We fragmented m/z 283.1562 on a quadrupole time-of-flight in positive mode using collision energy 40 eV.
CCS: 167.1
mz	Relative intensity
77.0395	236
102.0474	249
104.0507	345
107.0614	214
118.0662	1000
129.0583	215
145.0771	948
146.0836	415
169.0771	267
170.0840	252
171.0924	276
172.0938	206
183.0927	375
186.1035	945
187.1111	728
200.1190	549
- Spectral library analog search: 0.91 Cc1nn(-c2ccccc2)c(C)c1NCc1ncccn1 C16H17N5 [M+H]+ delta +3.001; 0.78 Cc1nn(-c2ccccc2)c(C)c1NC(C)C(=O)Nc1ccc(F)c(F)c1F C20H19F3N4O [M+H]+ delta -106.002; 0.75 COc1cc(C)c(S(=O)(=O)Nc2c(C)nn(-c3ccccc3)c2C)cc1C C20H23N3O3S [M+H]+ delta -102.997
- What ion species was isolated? [M+H]+
- Predicted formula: C16H18N4O
- Groups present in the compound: benzene ring, pyrazole
- In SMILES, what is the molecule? c1(NCc2cc(C)on2)c(C)nn(-c2ccccc2)c1C
- Name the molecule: 3,5-dimethyl-N-[(5-methyl-1,2-oxazol-3-yl)methyl]-1-phenyl-1H-pyrazol-4-amine
